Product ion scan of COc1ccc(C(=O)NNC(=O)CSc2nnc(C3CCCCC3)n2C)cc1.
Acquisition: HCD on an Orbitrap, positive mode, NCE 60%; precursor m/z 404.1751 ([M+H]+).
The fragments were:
55.0177 Th / 2
67.0541 Th / 3
77.0387 Th / 2
83.0854 Th / 5
95.0489 Th / 4
95.0855 Th / 3
105.0443 Th / 2
125.0597 Th / 4
135.0440 Th / 100
137.1073 Th / 11
198.1062 Th / 8
238.1014 Th / 12
